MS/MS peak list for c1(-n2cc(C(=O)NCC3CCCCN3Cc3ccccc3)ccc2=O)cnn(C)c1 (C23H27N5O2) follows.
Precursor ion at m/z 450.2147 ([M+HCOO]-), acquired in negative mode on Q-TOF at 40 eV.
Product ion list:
```
174.0669/100 C9H8N3O-
404.2087/70 C23H26N5O2-
132.0330/7
144.0577/3 C8H6N3-
131.0505/3
147.0565/3 C8H7N2O-
405.2058/2
92.0503/2 C6H6N-
```
CCS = 212.6
